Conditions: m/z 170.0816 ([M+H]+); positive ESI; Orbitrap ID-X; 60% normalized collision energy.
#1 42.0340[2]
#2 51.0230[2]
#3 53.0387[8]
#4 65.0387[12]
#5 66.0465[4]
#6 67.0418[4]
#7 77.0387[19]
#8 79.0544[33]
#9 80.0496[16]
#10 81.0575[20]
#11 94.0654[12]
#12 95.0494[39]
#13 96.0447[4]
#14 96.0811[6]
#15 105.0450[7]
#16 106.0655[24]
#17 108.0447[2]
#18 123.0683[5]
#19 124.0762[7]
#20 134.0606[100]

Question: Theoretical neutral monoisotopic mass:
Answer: 169.0739
Question: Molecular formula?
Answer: C8H11NO3
Question: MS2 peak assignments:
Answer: 134.0606 C8H8NO+, 106.0655 C7H8N+, 94.0654 C6H8N+, 81.0575 C5H7N+, 80.0496 C5H6N+
Question: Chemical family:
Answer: Organoheterocyclic compounds > Pyridines and derivatives > Pyridoxines
Question: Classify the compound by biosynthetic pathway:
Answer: Alkaloids; Nicotinic acid alkaloids
Question: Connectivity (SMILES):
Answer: Cc1ncc(CO)c(CO)c1O
Question: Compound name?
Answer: pyridoxine
Question: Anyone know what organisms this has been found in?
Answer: Homo sapiens, Escherichia coli
